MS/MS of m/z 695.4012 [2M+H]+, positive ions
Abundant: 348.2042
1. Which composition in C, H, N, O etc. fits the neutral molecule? C17H25N5O3
2. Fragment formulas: 348.2042 C17H26N5O3+
3. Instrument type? Bruker timsTOF Pro 2
4. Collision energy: 20 eV
5. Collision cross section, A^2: 257.3
